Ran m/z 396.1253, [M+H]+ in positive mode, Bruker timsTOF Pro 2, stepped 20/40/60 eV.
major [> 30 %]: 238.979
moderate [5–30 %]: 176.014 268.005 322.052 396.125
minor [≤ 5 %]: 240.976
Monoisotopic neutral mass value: 395.1167. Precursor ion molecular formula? C19H24Cl2N3O2+. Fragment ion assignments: 322.052 C15H14Cl2N3O+; 268.005 C11H8Cl2N3O+; 238.979 C10H5Cl2N2O+. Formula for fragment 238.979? C10H5Cl2N2O+. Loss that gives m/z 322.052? C4H10O. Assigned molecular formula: C19H23Cl2N3O2. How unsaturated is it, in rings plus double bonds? 9. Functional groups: amide, benzene ring, piperidine, pyrazole, aryl chloride. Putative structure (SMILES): CC(C)COC1CCN(C(=O)c2ccn(-c3ccc(Cl)c(Cl)c3)n2)CC1.
